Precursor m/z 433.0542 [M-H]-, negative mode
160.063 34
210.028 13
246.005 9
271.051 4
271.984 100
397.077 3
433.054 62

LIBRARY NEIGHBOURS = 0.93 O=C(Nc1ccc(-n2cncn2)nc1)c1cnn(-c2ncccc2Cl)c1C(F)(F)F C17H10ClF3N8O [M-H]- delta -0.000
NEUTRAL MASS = 434.0618
FORMULA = C17H10ClF3N8O
GROUPS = amide, pyridine, pyrazole, trifluoromethyl, aryl chloride
SMILES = O=C(Nc1ccc(-n2nccn2)nc1)c1cnn(-c2ncccc2Cl)c1C(F)(F)F
INSTRUMENT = Bruker timsTOF Pro 2
COLLISION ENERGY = 20 eV
CCS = 198.7
